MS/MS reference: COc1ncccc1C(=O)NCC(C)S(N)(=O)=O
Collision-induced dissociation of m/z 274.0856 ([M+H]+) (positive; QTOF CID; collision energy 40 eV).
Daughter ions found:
78.034 35 C5H4N+
80.050 14 C5H6N+
106.029 8 C6H4NO+
108.045 8 C6H6NO+
122.024 5 C6H4NO2+
136.040 100 C7H6NO2+
Ion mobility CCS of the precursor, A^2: 156.7
